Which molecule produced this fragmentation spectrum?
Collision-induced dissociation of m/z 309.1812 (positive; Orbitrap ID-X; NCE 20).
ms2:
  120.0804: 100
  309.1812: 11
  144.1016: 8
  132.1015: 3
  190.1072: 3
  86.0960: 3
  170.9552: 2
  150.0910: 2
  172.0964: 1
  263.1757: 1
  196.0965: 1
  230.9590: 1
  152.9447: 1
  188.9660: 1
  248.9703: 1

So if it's [M+H]+, the molecule itself is 309.1812 - 1.0073 = 308.1739 Da.
Within 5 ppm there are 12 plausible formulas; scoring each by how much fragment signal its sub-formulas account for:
C16H24N2O4 +1.0 ppm, 96%
C9H24N8O2S -1.2 ppm, 13%
C13H25FN2O5 -2.7 ppm, 14%
C17H20N6 -3.3 ppm, 81%
C17H20N6 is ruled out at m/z 144.1016, a fragment that C16H24N2O4 explains as C7H14NO2+.
Fragments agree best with C16H24N2O4, which has 6 rings plus double bonds and a +1.0 ppm error.
Peak-by-peak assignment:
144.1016 C7H14NO2+, loss of C9H11NO2
120.0804 C8H10N+, loss of C8H15NO4
Which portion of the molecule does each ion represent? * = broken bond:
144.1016 *C(CC(C)C)NC(=O)C(*)O
120.0804 *C(N)Cc1ccccc1
Identified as Bestatin (C16H24N2O4); SMILES: CC(C)CC(NC(=O)C(O)C(N)Cc1ccccc1)C(=O)O
Into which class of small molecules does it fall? Peptidomimetics / Hybrid peptides
